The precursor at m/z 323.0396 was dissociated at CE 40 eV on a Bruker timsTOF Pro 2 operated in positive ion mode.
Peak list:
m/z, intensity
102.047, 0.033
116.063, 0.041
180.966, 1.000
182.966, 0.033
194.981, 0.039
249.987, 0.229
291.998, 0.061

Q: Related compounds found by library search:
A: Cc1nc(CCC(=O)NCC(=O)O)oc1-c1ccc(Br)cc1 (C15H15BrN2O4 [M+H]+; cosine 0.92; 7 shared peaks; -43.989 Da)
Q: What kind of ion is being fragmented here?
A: [M+H]+
Q: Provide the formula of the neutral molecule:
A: C14H15BrN2O2
Q: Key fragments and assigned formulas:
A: 291.998 C13H11BrNO2+, 249.987 C11H9BrNO+
Q: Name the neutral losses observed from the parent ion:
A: CH5N (methylamine) to 291.998
Q: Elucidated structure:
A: CNC(=O)CCc1nc(C)c(-c2ccc(Br)cc2)o1
